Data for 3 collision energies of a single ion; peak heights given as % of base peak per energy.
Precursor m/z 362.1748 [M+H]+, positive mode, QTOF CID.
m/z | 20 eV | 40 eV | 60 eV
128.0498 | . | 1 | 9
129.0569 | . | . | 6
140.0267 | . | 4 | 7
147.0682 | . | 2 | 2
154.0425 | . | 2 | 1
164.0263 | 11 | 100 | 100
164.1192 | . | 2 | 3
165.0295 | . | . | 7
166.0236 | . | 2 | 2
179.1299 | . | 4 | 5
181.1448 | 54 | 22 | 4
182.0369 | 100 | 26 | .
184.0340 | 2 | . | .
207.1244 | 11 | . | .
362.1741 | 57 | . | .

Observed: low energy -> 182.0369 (C9H9ClNO+) base peak; high energy -> 164.0263 (C9H7ClN+) base peak.
{"fragments": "207.1244 C10H15N4O+, 182.0369 C9H9ClNO+, 181.1448 C9H17N4+, 164.0263 C9H7ClN+", "formula": "C18H24ClN5O", "smiles": "CCNc1ccc(Cl)cc1C(=O)N1CCC(c2n[nH]c(CC)n2)CC1"}
